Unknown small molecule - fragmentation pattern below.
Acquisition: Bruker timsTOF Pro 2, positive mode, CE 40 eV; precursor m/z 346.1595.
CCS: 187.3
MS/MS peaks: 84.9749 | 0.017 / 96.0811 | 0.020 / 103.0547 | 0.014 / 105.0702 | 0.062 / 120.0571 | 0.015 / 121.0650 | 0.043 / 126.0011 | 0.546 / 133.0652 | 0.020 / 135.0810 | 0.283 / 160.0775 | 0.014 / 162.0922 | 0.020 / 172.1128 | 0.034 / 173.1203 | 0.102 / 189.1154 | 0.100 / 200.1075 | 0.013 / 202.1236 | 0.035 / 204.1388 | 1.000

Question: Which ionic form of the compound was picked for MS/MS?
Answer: [M+H]+
Question: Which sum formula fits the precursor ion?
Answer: C18H24N3O2S+
Question: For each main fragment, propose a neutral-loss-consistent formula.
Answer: 204.1388 C13H18NO+; 135.0810 C9H11O+; 126.0011 C5H4NOS+
Question: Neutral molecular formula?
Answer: C18H23N3O2S
Question: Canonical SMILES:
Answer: COc1ccc(C(CN2CCCC2)NC(=O)c2csnc2C)cc1
